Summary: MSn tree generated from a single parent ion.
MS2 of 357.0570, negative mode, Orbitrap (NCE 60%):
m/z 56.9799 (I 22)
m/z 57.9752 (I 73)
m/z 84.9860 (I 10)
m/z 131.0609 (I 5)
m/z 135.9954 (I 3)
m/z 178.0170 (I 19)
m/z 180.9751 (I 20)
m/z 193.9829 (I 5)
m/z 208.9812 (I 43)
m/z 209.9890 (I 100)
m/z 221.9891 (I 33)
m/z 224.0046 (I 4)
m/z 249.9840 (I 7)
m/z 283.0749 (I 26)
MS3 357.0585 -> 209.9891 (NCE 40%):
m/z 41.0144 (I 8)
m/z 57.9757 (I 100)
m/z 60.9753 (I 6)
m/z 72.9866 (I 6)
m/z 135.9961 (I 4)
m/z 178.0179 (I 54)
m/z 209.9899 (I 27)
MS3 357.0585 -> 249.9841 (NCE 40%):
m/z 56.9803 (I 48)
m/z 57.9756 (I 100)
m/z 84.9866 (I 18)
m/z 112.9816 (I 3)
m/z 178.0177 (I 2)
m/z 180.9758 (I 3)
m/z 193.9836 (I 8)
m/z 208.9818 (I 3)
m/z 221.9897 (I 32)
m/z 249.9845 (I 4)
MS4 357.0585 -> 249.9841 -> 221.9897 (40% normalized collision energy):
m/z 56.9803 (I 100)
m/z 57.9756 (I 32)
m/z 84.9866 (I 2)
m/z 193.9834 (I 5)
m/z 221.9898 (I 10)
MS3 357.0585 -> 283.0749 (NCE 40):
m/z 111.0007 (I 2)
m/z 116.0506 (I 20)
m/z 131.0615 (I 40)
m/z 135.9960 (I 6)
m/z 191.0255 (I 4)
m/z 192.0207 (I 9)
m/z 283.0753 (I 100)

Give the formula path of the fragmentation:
C17H14ClN4OS- -(C9H9NO)-> C8H5ClN3S-
C17H14ClN4OS- -(C7H9N)-> C10H5ClN3OS- -(CO)-> C9H5ClN3S-
{"adduct": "[M-H]-", "formula": "C17H15ClN4OS", "name": "2-{[3-(4-chlorophenyl)-1H-1,2,4-triazol-5-yl]sulfanyl}-N-(2-methylphenyl)acetamide", "smiles": "Cc1ccccc1NC(=O)CSc1n[nH]c(-c2ccc(Cl)cc2)n1"}
